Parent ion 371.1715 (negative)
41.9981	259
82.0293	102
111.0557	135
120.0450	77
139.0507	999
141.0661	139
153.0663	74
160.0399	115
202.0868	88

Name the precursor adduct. [M-H]-. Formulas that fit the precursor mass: C21H31Cl2F (+0.2 ppm), C20H25FN4S (+1.0 ppm), C19H24N4O4 (-2.6 ppm), C12H29N4O7P (+3.7 ppm); 34 CHNOPSFCl formulas within 5 ppm. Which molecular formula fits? C19H24N4O4. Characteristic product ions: 41.9981 = cyanate. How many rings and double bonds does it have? 10. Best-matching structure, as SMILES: CC(C)C(NC(=O)c1ccccc1)C(=O)NCc1cc(=O)n(C)c(=O)n1C. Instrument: Orbitrap ID-X. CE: NCE 45%.
